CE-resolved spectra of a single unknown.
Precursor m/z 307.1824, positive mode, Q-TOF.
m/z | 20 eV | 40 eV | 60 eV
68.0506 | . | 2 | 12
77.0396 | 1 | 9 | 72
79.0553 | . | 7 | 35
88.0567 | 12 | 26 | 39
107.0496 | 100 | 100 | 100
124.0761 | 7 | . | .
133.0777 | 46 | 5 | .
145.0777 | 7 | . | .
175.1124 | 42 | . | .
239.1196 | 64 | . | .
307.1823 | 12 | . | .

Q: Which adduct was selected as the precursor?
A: [M+H]+
Q: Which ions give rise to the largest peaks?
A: 239.1196 C12H16FN2O2+, 133.0777 C5H10FN2O+, 107.0496 C7H7O+, 88.0567 C4H7FN+, 68.0506 C4H6N+
Q: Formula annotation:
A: C17H23FN2O2
Q: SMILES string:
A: O=C(NCc1ccccc1OC1CCCC1)C1CC(F)CN1
